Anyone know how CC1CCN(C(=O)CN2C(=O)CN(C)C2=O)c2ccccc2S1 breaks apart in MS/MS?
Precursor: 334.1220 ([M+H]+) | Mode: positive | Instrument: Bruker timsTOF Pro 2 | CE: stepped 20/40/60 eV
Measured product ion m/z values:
94.0651 (4)
99.0555 (100)
127.0507 (85)
138.0377 (9)
155.0459 (33)
180.0848 (19)
192.0848 (3)
334.1224 (60)
